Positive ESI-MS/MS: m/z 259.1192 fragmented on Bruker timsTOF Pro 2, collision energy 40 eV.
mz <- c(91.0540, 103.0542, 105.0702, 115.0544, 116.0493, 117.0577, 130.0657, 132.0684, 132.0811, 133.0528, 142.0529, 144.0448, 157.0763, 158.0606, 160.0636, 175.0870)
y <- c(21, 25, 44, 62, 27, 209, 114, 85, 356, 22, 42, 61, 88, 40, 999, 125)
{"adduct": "[M+H]+", "formula": "C13H14N4O2", "fragments": "160.0636 C9H8N2O+, 132.0811 C9H10N+, 117.0577 C8H7N+", "rdbe": "9", "smiles": "Cc1noc(CNc2cccc3c2CCNC3=O)n1"}
